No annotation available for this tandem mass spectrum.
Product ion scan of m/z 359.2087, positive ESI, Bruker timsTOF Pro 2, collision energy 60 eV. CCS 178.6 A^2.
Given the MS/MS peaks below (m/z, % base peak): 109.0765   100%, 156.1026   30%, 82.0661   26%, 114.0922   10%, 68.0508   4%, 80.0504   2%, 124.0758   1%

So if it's [M+H]+, the molecule itself is 359.2087 - 1.0073 = 358.2014 Da.
Accurate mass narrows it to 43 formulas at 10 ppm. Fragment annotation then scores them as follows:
C16H27FN4O4 -0.6 ppm, 100%
C12H26N10OS +0.7 ppm, 100%
C17H31N2O4P -2.0 ppm, 100%
C18H31ClN2O3 -2.5 ppm, 100%
C19H26N4O3 +2.6 ppm, 100%
Parsimony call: C19H26N4O3 (+2.6 ppm, RDBE 9) beats C16H27FN4O4, which covers the fragments equally but needs more heteroatom kinds.
Product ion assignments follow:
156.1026 C8H14NO2+, loss of C11H13N3O
114.0922 C6H12NO+, loss of C13H15N3O2
109.0765 C6H9N2+, loss of C13H18N2O3
82.0661 C5H8N+, loss of C14H19N3O3
68.0508 C4H6N+, loss of C15H21N3O3
Portions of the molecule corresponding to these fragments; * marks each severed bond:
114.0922 *CC1CC(OC)CN1*
109.0765 *Cc1c(C)n[nH]c1C
These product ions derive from COC1CC(COc2cccnc2)N(C(=O)CCc2c(C)n[nH]c2C)C1, molecular formula C19H26N4O3.
